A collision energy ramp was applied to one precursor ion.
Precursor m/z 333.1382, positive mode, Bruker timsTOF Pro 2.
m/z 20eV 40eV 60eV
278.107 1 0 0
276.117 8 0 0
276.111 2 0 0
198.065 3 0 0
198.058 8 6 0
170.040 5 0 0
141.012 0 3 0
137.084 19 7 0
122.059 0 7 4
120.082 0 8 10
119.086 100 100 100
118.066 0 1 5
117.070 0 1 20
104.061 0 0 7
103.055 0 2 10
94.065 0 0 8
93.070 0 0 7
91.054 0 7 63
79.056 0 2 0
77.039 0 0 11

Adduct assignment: [M+H]+
Annotated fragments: 119.086 C9H11+; 117.070 C9H9+; 103.055 C8H7+; 91.054 C7H7+; 77.039 C6H5+
Empirical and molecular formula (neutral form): C16H20N4O2S
Q: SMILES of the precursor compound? Cc1cccc(C)c1CN(C)C(=O)NCc1nc(C(N)=O)cs1
